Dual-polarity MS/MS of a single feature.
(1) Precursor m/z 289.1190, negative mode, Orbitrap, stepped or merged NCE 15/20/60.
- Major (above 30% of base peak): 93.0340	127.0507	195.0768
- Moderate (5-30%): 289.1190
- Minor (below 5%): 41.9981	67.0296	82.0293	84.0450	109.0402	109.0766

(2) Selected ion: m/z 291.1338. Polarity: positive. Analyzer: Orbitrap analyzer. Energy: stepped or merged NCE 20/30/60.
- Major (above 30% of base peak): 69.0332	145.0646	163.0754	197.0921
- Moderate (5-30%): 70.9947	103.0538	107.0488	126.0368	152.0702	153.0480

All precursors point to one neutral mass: 290.1263 from 289.1190 as [M-H]-; 290.1265 from 291.1338 as [M+H]+.
1. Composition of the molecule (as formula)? C15H18N2O4
2. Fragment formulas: from the [M+H]+ precursor, 197.0921 C9H13N2O3+, 163.0754 C10H11O2+, 152.0702 C8H10NO2+, 145.0646 C10H9O+, 69.0332 C4H5O+
3. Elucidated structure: O=C1CCC(NC(=O)CCCOc2ccccc2)C(=O)N1
